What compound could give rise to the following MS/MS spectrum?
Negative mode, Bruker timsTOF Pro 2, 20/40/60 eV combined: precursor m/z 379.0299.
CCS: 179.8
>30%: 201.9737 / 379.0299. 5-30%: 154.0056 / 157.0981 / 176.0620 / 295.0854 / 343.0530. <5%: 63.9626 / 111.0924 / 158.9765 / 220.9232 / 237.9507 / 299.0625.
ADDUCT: [M-H]-
FORMULA: C14H18Cl2N2O4S
SMILES: O=C(O)CN1CCC(NS(=O)(=O)Cc2c(Cl)cccc2Cl)CC1
